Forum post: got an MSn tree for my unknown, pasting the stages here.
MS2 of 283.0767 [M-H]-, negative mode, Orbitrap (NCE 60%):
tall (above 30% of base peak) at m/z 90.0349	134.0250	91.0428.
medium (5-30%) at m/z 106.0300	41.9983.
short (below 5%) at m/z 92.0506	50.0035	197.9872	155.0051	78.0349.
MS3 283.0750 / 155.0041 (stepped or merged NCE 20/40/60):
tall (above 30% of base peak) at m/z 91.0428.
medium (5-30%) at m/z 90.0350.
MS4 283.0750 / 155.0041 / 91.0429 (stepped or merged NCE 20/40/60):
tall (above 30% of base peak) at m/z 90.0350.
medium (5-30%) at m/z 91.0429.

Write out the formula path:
C12H15N2O4S-, minus C6H10NO2 gives C6H5NO2S-, minus O2S gives C6H5N-
formula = C12H16N2O4S
smiles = O=C(O)c1ccccc1NS(=O)(=O)N1CCCCC1
